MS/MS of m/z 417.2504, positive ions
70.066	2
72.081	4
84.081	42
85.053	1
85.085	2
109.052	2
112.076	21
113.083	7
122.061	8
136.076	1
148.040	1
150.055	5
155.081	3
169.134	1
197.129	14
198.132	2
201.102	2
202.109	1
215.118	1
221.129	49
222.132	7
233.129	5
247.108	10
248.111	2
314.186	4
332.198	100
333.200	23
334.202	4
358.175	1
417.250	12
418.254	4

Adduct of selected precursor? [M+H]+
Candidate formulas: C14H34ClFN8O3 (+1.2 ppm), C22H32N4O4 (+1.8 ppm), C18H36F3N2O3P (+3.7 ppm), C17H30F2N8O2 (-6.9 ppm); 71 CHNOPSFCl formulas within 10 ppm
What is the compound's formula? C22H32N4O4
Notes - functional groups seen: amide; urea; benzene ring; piperidine; pyrrolidine
Proposed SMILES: C(C)(C)NC(=O)N1CCCC(C(=O)Nc2cccc(OCC(=O)N3CCCC3)c2)C1
Library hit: N3-{3-[2-oxo-2-(pyrrolidin-1-yl)ethoxy]phenyl}-N1-(propan-2-yl)piperidine-1,3-dicarboxamide
Instrument: Bruker timsTOF Pro 2
Energy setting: stepped 20/40/60 eV
CCS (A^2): 198.1
